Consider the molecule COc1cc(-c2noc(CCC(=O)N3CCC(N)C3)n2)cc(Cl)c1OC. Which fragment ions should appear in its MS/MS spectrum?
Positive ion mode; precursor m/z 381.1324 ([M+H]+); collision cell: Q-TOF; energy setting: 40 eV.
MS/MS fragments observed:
{"x": [70.0652,81.0453,85.0402,87.0920,95.0603,113.0715,123.0556,123.0923,124.0761,141.0662,141.1026,151.0871,152.0715,169.0976,217.0596,232.0851], "intensity": [0.35,0.08,0.03,0.03,0.05,0.05,0.20,0.18,0.08,1.00,0.15,0.18,0.07,0.58,0.02,0.05]}
Ion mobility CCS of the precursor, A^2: 193.7
